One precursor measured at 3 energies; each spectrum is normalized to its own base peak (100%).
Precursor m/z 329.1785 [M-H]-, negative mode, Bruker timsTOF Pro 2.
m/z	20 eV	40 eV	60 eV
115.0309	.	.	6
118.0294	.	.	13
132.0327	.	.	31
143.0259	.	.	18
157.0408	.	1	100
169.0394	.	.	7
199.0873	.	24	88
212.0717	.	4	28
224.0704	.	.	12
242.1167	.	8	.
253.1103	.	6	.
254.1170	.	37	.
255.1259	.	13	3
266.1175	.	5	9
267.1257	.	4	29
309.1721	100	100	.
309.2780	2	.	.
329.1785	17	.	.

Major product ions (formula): 309.1721 C18H21N4O-; 267.1257 C15H15N4O-; 255.1259 C14H15N4O-; 254.1170 C14H14N4O-; 224.0704 C12H8N4O-; 212.0717 C11H8N4O-; 118.0294 C7H4NO-. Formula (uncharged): C18H23FN4O. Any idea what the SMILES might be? CCCCC(=O)Nc1cc(-c2nnc3n2CCCCC3)ccc1F.
